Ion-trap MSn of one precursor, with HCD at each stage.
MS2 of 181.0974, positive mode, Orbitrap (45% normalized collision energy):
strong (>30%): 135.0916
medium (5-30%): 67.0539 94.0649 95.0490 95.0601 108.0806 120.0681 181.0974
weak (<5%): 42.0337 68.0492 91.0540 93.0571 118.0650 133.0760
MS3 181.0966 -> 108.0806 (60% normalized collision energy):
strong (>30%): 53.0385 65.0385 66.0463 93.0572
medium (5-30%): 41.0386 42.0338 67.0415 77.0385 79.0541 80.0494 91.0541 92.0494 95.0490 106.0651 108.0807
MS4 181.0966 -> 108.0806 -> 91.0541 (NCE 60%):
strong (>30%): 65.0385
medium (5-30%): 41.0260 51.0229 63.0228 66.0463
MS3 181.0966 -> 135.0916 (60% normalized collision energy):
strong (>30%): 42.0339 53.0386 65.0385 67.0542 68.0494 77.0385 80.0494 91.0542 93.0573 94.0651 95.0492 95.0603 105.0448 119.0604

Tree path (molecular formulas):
C9H13N2O2+ -(C2H3NO2)-> C7H10N+ -(H3N)-> C7H7+
C9H13N2O2+ -(CH2O2)-> C8H11N2+
- Adduct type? [M+H]+
- Write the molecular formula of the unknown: C9H12N2O2
- Structure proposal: Cn1ncc2c1CC(C(=O)O)CC2
